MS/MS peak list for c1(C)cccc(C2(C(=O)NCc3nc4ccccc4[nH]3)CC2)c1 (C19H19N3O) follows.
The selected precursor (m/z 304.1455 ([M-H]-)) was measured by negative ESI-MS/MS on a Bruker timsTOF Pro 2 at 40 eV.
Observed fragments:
30-100%: 117.0469 [C7H5N2-] 146.0723 [C8H8N3-]
5-30%: 130.0544 [C8H6N2-] 144.0560 [C8H6N3-] 147.0561 172.0512 [C9H6N3O-] 304.1461 [C19H18N3O-]
CCS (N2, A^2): 178.9
